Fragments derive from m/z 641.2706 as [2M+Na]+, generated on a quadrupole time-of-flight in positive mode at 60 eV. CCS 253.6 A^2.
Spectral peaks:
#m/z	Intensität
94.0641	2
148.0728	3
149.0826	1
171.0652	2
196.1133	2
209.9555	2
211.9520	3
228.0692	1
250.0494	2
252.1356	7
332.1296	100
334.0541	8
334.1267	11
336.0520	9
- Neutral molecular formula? C16H23NO3S
- What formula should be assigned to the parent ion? C32H46N2NaO6S2+
- Structure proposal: CC(C(=O)N(c1ccccc1)C1CCCCC1)S(C)(=O)=O
- Common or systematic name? N-cyclohexyl-2-methanesulfonyl-N-phenylpropanamide
